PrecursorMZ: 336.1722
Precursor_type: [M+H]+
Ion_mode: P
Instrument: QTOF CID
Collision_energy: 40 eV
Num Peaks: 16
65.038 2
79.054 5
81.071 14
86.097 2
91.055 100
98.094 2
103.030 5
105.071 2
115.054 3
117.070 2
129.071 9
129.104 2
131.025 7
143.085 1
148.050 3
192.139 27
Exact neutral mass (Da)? 335.1634
Possible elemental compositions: C14H26ClF4NO (+3.0 ppm), C13H26F4NO2P (+3.6 ppm), C12H23ClFN7O (+3.8 ppm), C20H21N3O2 (+4.6 ppm), C14H26FN3O3S (-8.9 ppm); 35 CHNOPSFCl formulas within 10 ppm
Candidate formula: C20H21N3O2
Annotate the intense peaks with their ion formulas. 192.139 C12H18NO+; 91.055 C7H7+; 81.071 C6H9+
Structurally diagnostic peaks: 91.055 = benzyl/tropylium
What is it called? N-benzyl-5-cyano-N-[(1-hydroxycyclopentyl)methyl]pyridine-2-carboxamide
What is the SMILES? N#Cc1ccc(C(=O)N(Cc2ccccc2)CC2(O)CCCC2)nc1
